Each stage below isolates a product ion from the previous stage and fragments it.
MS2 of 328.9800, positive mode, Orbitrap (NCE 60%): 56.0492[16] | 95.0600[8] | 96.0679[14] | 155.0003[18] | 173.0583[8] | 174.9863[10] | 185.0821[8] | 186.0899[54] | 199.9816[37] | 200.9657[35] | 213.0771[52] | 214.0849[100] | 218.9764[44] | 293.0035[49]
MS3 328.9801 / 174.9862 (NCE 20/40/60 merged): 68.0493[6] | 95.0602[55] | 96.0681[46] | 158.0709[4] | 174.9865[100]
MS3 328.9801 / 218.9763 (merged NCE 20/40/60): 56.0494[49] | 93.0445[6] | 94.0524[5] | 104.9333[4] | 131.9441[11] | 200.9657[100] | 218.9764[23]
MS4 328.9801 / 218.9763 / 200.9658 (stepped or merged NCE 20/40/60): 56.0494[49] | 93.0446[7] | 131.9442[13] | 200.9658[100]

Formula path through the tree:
C11H11BrClN4O+, minus C6H3ClN2O gives C5H8BrN2+
What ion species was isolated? [M+H]+
Determine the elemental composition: C11H10BrClN4O
Enter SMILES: Cc1c(Br)c(C(=O)Nc2cccnc2Cl)nn1C
